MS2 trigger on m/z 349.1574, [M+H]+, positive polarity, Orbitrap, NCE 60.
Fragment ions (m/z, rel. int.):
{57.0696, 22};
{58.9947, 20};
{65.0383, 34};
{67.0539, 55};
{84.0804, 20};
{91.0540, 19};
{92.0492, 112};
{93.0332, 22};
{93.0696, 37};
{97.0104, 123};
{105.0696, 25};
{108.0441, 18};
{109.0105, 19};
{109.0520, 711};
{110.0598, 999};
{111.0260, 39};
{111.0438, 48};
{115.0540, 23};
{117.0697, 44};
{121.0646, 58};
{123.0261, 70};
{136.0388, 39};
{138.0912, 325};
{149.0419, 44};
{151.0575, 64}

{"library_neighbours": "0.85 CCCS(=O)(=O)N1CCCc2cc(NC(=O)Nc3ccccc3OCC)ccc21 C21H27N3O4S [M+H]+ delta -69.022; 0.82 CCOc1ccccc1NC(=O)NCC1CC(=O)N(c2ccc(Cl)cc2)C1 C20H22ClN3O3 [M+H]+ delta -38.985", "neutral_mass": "348.1508", "candidate_formulas": "C13H25ClN6OS (+0.6 ppm), C15H22F2N2O5 (+1.3 ppm), C18H24N2O3S (-1.8 ppm), C19H25O4P (+3.1 ppm), C26H20O (-3.7 ppm); 35 CHNOPSFCl formulas within 5 ppm", "formula": "C18H24N2O3S", "fragments": "151.0575 C9H11S+; 138.0912 C8H12NO+; 123.0261 C7H7S+; 121.0646 C8H9O+; 110.0598 C6H8NO+; 109.0520 C6H7NO+; 97.0104 C5H5S+; 92.0492 C6H6N+", "groups": "alcohol, urea, benzene ring, thiophene", "smiles": "CCOc1ccccc1NC(=O)NCCC(CCO)c1cccs1"}
